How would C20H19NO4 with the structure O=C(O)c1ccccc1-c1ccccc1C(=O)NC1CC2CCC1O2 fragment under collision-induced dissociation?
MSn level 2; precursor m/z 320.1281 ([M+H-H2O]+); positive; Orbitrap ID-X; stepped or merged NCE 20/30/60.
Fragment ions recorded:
79.0541:214 95.0491:60 97.0647:56 152.0620:112 153.0698:361 181.0648:999 320.1292:46
